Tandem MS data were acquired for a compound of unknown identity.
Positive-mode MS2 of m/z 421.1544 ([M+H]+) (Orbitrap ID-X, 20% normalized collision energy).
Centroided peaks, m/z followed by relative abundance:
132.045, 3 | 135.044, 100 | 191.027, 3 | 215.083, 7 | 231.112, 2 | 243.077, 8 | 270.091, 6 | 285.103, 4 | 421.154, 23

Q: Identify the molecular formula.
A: C19H24N4O5S
Q: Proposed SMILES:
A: CCn1cnc(S(=O)(=O)N2CCC(C(=O)NCc3ccc4c(c3)OCO4)CC2)c1
Q: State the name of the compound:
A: N-[(2H-1,3-BENZODIOXOL-5-YL)METHYL]-1-[(1-ETHYL-1H-IMIDAZOL-4-YL)SULFONYL]PIPERIDINE-4-CARBOXAMIDE
